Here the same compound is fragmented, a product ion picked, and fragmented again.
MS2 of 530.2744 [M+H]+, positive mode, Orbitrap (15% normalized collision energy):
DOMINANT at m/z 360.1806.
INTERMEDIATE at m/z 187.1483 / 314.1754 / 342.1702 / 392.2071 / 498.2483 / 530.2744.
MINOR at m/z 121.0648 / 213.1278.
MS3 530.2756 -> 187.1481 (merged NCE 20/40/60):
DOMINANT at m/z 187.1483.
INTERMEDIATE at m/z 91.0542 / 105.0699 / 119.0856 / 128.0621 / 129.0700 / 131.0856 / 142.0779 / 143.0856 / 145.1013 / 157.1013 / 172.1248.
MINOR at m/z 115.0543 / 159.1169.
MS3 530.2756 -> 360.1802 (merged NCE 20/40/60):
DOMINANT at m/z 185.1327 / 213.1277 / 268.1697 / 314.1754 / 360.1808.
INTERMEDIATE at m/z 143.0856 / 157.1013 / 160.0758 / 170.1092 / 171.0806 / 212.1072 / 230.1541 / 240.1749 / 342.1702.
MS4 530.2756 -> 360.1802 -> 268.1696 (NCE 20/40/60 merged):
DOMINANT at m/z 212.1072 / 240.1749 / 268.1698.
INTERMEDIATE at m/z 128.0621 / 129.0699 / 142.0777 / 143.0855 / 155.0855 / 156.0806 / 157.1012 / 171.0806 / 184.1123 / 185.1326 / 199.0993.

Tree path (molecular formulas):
C29H40NO8+ -(C15H21NO8)-> C14H19+
C29H40NO8+ -(C9H14O3)-> C20H26NO5+
Question: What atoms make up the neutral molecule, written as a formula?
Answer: C29H39NO8
Question: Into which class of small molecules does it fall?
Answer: Amino acids, peptides, and analogues
Question: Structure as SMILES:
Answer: CC=CC=CC=CC(=O)OC1C(OC)C2=C(C(=O)N(C(CCC(=O)O)C(=O)O)C2)C2(C)CCCC(C)(C)C12
